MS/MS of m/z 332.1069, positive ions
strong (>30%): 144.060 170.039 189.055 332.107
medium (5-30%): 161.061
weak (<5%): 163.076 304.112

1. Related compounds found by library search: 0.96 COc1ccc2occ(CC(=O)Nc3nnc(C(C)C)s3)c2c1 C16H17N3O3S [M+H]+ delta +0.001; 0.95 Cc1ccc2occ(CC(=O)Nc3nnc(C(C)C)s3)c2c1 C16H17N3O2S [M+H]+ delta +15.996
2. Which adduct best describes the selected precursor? [M+H]+
3. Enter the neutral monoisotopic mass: 331.0991
4. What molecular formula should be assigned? C16H17N3O3S
5. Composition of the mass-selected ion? C16H18N3O3S+
6. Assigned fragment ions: 189.055 C11H9O3+; 170.039 C6H8N3OS+; 144.060 C5H10N3S+
7. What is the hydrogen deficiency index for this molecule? 10
8. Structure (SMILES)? C(C(=O)Nc1nnc(CCC)s1)c1coc2ccc(OC)cc12
9. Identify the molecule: 2-(5-methoxy-1-benzofuran-3-yl)-N-(5-propyl-1,3,4-thiadiazol-2-yl)acetamide
10. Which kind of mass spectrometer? Bruker timsTOF Pro 2
11. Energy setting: 20 eV
12. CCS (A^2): 180.4
